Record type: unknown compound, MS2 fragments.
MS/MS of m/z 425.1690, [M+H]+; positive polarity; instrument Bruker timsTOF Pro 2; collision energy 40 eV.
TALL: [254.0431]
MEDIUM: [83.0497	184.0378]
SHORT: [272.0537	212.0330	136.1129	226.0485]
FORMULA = C21H23F3N2O4
GROUPS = amide, benzene ring, morpholine, trifluoromethyl
SMILES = n1c(-c2cccc(C(F)(F)F)c2)oc(C)c1C(=O)N1CC(C)(C)OC2(CCOC2)C1
